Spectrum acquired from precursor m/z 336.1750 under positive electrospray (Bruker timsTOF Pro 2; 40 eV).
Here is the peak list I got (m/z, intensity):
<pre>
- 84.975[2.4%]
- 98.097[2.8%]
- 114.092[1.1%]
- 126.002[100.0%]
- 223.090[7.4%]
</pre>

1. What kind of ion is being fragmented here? [M+H]+
2. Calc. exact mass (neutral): 335.1667
3. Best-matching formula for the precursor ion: C17H26N3O2S+
4. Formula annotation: C17H25N3O2S
5. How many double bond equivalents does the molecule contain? 7
6. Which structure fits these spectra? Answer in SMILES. N(C(C)=O)(C1CCC1)C1CCCN(C(=O)c2csnc2C)CC1
